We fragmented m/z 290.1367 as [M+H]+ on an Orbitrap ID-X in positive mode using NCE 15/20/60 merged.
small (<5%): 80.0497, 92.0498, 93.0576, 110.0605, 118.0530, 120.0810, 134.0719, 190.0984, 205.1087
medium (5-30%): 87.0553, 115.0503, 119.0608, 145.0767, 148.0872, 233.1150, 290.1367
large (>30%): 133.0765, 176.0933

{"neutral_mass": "289.1287", "precursor_ion": "C12H16N7O2+", "fragments": "233.1150 C10H13N6O+; 190.0984 C10H12N3O+; 176.0933 C8H10N5+; 145.0767 C9H9N2+; 133.0765 C8H9N2+; 119.0608 C7H7N2+; 115.0503 C4H7N2O2+; 87.0553 C3H7N2O+", "formula": "C12H15N7O2", "rdbe": "9", "groups": "amide; primary amine; benzene ring", "smiles": "C(NC(=O)CN)C(=O)Nc1cccc(-c2nnnn2C)c1"}
